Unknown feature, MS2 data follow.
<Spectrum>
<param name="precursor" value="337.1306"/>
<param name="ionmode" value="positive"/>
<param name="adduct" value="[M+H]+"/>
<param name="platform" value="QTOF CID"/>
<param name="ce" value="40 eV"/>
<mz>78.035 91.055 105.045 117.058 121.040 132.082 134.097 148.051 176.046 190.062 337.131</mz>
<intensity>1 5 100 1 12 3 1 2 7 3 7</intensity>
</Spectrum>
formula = C18H16N4O3
smiles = CN1C(=O)COC(c2nc(-c3ccncc3)no2)C1c1ccccc1
